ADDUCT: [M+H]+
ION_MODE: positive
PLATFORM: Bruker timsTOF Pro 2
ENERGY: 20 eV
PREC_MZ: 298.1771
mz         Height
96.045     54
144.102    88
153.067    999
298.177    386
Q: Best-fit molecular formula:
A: C14H23N3O4
Q: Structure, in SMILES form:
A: COCC1CC(OC)CN1Cc1cn(C)c(=O)n(C)c1=O
